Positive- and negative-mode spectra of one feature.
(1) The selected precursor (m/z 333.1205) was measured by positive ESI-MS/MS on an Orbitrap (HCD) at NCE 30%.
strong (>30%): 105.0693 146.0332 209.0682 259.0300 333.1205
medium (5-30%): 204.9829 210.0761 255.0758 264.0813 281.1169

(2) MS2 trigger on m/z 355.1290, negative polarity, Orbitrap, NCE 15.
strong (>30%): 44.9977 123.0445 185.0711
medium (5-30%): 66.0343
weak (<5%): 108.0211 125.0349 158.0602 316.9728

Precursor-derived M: 310.1313 from 333.1205 as [M+Na]+; 310.1308 from 355.1290 as [M+HCOO]-.
Formula	C18H18N2O3
Fragments	from the [M+HCOO]- precursor, 185.0711 C11H9N2O-, 125.0349 C5H5N2O2-, 123.0445 C7H7O2-, 66.0343 C4H4N-
Smiles	COc1ccccc1OCC#CCNC(=O)Nc1ccccc1
